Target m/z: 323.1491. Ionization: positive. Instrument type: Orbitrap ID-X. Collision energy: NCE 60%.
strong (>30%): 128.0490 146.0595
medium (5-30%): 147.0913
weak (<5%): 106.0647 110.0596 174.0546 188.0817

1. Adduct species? [M+H]+
2. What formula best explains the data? C18H18N4O2
3. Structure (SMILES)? Nc1cc(C2CCN(C(=O)c3nccc4ccccc34)CC2)no1
4. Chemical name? 3-[1-(ISOQUINOLINE-1-CARBONYL)PIPERIDIN-4-YL]-1,2-OXAZOL-5-AMINE
